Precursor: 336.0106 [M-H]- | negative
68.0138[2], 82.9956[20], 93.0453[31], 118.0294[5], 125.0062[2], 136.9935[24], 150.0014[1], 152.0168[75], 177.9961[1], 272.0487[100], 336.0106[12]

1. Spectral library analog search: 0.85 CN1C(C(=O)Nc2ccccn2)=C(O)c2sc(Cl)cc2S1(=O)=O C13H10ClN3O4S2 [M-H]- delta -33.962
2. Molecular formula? C13H11N3O4S2
3. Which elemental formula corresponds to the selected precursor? C13H10N3O4S2-
4. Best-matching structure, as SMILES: CN1C(C(=O)Nc2ccccn2)=C(O)c2sccc2S1(=O)=O
5. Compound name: tenoxicam
6. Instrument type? Orbitrap ID-X
7. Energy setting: stepped or merged NCE 15/20/60
